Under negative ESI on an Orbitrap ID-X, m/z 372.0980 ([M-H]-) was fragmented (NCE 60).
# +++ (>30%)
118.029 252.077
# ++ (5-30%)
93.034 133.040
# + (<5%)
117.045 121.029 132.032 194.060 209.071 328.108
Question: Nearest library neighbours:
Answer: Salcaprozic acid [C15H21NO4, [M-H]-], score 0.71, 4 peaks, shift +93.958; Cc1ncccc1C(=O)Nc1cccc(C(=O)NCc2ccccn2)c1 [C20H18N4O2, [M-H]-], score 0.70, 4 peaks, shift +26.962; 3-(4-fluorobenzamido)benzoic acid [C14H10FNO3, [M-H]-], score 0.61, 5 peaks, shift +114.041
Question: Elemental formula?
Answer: C21H15N3O4
Question: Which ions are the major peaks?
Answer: 252.077 C14H10N3O2-; 93.034 C6H5O-
Question: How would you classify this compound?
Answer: Triazoles
Question: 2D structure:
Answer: O=C(O)c1ccc(-n2nc(-c3ccccc3O)nc2-c2ccccc2O)cc1
Question: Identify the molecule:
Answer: Deferasirox
